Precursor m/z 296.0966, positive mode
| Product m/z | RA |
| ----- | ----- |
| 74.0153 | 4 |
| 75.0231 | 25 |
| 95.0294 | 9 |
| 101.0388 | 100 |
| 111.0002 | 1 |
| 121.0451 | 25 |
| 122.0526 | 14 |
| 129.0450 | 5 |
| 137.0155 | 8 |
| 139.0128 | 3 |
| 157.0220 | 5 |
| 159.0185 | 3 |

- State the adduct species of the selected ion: [M+H]+
- Possible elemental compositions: C7H14F5N5S (+1.1 ppm), C14H15ClFN3O (+1.9 ppm), C12H20ClFNO2P (-3.7 ppm), C7H9F4N9 (-8.1 ppm); 38 CHNOPSFCl formulas within 10 ppm
- Which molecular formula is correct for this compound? C14H15ClFN3O
- Top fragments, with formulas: 122.0526 C8H7F+; 121.0451 C8H6F+; 101.0388 C8H5+; 95.0294 C6H4F+; 75.0231 C6H3+
- Rings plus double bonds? 8
- Any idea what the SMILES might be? c1(CNC(C)c2ccc(F)cc2Cl)noc(C2CC2)n1
- MS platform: Bruker timsTOF Pro 2
- Collision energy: 60 eV
- CCS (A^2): 167.6
